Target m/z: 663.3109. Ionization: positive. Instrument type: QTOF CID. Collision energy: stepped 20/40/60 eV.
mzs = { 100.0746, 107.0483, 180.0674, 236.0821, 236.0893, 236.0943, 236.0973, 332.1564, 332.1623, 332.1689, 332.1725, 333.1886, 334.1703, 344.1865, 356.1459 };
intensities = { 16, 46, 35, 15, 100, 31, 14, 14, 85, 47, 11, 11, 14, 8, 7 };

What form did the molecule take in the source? [2M+H]+
What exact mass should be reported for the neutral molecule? 331.1532
Give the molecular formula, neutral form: C17H21N3O4
Tentative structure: c1c(C)nn(Cc2ccc(C(=O)NC3(CC(=O)O)CCC3)o2)c1C
